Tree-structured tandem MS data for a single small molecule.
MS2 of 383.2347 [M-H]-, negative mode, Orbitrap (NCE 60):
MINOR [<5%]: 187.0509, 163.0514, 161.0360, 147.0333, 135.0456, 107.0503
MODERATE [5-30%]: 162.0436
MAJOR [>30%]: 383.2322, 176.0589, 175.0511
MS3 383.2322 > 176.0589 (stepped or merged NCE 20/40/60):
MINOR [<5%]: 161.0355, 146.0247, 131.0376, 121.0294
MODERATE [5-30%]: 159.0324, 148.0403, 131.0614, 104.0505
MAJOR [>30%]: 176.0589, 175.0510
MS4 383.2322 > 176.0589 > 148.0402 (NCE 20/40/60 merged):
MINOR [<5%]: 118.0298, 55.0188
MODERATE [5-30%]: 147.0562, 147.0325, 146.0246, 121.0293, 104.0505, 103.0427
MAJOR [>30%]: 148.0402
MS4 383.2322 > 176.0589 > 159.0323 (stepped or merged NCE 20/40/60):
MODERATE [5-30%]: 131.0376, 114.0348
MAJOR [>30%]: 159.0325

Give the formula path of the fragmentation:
C23H31N2O3- -(C14H23O)-> C9H8N2O2- -(CH2N)-> C8H6NO2-
C23H31N2O3- -(C14H23O)-> C9H8N2O2- -(H3N)-> C9H5NO2-
{"formula": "C23H32N2O3", "class": "Organoheterocyclic compounds > Isoindoles and derivatives > Isoindoles", "smiles": "CC1CCC2C(C)(C)C(O)CCC2(C)C12Cc1c(O)cc3c(c1O2)C(N)=NC3"}
